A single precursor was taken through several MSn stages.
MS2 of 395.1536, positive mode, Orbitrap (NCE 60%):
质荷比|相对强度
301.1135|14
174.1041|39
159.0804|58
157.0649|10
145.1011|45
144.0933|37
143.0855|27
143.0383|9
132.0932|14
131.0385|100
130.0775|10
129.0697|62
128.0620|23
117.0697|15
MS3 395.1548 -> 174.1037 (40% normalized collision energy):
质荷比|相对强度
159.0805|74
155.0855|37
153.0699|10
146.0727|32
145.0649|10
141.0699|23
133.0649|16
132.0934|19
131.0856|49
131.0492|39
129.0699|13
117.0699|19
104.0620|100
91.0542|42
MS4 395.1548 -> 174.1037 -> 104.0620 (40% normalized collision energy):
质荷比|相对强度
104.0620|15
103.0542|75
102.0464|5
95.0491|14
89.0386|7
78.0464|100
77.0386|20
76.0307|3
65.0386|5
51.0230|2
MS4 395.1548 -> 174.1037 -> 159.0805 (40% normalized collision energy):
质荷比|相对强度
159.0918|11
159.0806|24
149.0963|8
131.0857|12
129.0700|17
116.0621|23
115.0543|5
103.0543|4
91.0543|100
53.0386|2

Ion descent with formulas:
C21H23N4O2S+ -(C9H9N4OS)-> C12H14O+ -(C4H6O)-> C8H8+
C21H23N4O2S+ -(C9H9N4OS)-> C12H14O+ -(CH3)-> C11H11O+
- Adduct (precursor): [M+H]+
- Formula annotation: C21H22N4O2S
- Compound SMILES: Nn1c(COc2ccccc2)nnc1SCC(=O)c1ccc2c(c1)CCCC2
- Proper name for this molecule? 2-{[4-amino-5-(phenoxymethyl)-4H-1,2,4-triazol-3-yl]sulfanyl}-1-(5,6,7,8-tetrahydro-2-naphthalenyl)ethanone
